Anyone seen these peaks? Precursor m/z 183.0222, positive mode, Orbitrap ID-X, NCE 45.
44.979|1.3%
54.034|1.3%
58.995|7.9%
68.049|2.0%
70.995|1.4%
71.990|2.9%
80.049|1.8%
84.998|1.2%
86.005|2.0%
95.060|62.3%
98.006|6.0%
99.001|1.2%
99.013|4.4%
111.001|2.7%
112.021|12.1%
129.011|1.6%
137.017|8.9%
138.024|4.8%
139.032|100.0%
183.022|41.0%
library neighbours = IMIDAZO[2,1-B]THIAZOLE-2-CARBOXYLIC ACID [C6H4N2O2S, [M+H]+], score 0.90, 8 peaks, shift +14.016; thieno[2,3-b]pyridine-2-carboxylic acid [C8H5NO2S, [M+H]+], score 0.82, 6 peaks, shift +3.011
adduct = [M+H]+
formula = C7H6N2O2S
class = Imidazothiazoles
smiles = Cc1nc2sccn2c1C(=O)O
